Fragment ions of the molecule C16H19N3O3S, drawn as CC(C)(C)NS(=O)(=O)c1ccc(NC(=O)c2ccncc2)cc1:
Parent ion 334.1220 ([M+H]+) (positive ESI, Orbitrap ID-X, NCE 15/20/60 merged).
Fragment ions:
{(57.0696,5) = C4H9+ / (65.0382,21) / (79.0412,9) = C5H5N+ / (93.0331,13) / (106.0284,30) = C6H4NO+ / (197.0709,28) = C12H9N2O+ / (261.0327,24) = C12H9N2O3S+ / (278.0595,100) = C12H12N3O3S+}
